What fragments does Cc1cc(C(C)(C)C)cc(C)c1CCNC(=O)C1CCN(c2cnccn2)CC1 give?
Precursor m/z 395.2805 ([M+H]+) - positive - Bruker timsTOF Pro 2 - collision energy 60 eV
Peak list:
79.030 10
81.046 11
82.066 9
108.056 100
133.102 16
134.072 39
147.118 8
159.118 15
160.088 6
162.103 43
172.088 9
174.141 12
189.164 19
190.098 9
Collision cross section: 191.9
